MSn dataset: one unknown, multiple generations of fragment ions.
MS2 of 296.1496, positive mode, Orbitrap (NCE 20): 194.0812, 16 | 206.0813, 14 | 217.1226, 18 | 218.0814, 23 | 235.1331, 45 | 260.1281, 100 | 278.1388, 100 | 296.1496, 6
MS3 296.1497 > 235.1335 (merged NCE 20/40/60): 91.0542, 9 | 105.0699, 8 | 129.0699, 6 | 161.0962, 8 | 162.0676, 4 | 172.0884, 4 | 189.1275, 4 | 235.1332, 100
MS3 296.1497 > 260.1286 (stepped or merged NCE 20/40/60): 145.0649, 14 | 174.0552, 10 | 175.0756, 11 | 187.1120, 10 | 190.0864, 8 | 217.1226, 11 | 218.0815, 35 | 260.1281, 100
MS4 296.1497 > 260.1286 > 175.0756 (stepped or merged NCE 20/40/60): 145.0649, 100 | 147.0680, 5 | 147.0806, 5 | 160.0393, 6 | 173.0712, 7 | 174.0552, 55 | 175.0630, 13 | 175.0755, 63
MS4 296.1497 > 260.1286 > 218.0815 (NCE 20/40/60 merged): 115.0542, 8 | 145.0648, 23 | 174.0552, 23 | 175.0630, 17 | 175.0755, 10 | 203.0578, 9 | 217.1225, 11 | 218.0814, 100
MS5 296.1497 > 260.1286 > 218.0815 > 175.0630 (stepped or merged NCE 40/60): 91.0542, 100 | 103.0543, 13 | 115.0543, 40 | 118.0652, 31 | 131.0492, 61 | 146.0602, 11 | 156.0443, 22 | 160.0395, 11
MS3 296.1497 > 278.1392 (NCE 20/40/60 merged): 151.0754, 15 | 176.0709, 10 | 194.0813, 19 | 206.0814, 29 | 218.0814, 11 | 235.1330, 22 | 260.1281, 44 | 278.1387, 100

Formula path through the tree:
C15H22NO5+ -(CH3NO2)-> C14H19O3+
C15H22NO5+ -(H4O2)-> C15H18NO3+ -(C4H7NO)-> C11H11O2+
C15H22NO5+ -(H4O2)-> C15H18NO3+ -(C3H6)-> C12H12NO3+ -(C2H3O)-> C10H9NO2+
C15H22NO5+ -(H2O)-> C15H20NO4+
{"adduct": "[M+H]+", "formula": "C15H21NO5", "smiles": "COc1c(C)c(OCC(O)C(C)(C)O)cc2c1CNC2=O", "name": "Arcopiniol C"}
